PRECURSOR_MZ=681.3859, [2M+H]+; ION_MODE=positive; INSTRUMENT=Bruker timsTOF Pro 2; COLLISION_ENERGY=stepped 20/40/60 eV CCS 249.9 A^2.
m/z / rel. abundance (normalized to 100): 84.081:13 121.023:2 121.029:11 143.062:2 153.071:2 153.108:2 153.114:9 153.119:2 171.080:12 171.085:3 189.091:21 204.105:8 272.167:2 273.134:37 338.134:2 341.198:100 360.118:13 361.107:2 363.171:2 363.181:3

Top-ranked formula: C19H24N4O2. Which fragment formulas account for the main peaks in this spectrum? 341.198 C19H25N4O2+, 273.134 C14H17N4O2+, 189.091 C12H13O2+, 171.080 C12H11O+, 84.081 C5H10N+. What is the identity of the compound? 1-[2-(cyclopentyloxy)benzoyl]-3-(1H-1,2,4-triazol-1-yl)piperidine. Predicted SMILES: O=C(c1ccccc1OC1CCCC1)N1CCCC(n2cncn2)C1.
